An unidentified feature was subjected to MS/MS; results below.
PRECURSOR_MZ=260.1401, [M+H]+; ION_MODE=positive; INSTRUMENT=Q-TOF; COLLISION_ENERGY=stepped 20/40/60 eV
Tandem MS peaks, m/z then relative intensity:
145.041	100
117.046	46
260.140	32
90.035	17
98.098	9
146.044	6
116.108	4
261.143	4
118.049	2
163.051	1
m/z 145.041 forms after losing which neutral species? C6H13NO
From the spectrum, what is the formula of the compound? C14H17N3O2
Putative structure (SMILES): CC1C(O)CCCN1C(=O)c1cc2cccnc2[nH]1
